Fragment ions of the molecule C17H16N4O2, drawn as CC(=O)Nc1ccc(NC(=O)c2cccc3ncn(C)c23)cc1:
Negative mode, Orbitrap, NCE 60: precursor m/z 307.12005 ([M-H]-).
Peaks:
41.99806:71 92.04992:53 102.03434:206 105.04528:177 106.05304:51 129.04530:138 130.05299:63 131.06085:196 133.04010:999 147.05576:128 149.07140:71 159.01915:28 175.05060:294
